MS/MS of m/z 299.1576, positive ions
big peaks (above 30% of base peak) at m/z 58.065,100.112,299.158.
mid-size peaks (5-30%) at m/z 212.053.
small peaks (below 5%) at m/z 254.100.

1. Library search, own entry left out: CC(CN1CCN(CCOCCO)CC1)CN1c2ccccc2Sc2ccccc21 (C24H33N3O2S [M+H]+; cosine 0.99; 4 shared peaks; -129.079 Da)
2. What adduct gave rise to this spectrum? [M+H]+
3. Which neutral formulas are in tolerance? C18H22N2S (-0.2 ppm), C12H21F3N2O3 (-0.3 ppm), C15H23FN2OS (-4.0 ppm), C9H22N4O7 (+4.9 ppm); 12 CHNOPSFCl formulas within 5 ppm
4. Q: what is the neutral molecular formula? C18H22N2S
5. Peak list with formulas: 254.100 C16H16NS+; 212.053 C13H10NS+; 100.112 C6H14N+; 58.065 C3H8N+
6. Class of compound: Phenothiazines
7. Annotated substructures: tertiary amine, aniline nitrogen, benzene ring
8. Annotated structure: CC(CN(C)C)CN1c2ccccc2Sc2ccccc21
9. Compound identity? trimeprazine
10. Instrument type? Orbitrap ID-X
11. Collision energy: NCE 20%
